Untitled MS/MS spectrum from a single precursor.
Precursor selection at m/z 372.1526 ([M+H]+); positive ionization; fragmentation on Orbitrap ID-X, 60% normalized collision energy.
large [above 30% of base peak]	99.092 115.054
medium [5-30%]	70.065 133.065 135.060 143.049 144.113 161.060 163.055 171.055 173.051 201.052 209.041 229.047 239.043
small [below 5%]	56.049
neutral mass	371.1457
fragments	229.047 C11H8F3O2+, 209.041 C11H7F2O2+, 201.052 C10H8F3O+, 161.060 C10H9O2+, 144.113 C6H14N3O+, 133.065 C9H9O+, 115.054 C9H7+, 99.092 C5H11N2+
formula	C17H20F3N3O3
smiles	NC(=O)CN1CCN(C(=O)C2CC2c2ccc(OC(F)(F)F)cc2)CC1
